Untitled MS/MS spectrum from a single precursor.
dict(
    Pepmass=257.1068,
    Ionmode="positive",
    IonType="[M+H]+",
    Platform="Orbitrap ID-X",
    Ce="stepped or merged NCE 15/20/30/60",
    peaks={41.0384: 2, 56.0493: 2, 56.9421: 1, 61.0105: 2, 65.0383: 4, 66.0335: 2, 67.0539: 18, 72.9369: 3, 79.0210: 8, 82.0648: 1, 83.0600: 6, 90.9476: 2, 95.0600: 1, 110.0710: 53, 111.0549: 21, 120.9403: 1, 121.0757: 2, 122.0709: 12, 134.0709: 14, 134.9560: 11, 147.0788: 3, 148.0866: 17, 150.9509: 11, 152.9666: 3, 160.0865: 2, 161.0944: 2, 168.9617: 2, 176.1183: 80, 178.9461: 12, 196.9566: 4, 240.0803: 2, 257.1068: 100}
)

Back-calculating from [M+H]+, 257.1068 - 1.0073 yields a neutral mass of 256.0995 Da.
With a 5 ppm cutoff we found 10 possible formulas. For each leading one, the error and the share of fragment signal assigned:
C8H10F2N8 -0.5 ppm, 47%
C10H16N4O2S +0.5 ppm, 57%
C10H13F5N2 -1.4 ppm, 13%
C18H12N2 -2.0 ppm, 13%
C7H17FN4O3S -4.0 ppm, 13%
Most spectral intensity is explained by C10H16N4O2S; it sits at +0.5 ppm with RDBE 5.
Fragment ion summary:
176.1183 C10H14N3+, loss of H3NO2S
148.0866 C8H10N3+, loss of C2H7NO2S
134.0709 C7H8N3+, loss of C3H9NO2S
122.0709 C6H8N3+, loss of C4H9NO2S
110.0710 C5H8N3+, loss of C5H9NO2S
67.0539 C5H7+, loss of C5H10N4O2S
65.0383 C5H5+, loss of C5H12N4O2S
Conclusion: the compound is Cc1cnc(NCC2(S(N)(=O)=O)CCC2)nc1, formula C10H16N4O2S.
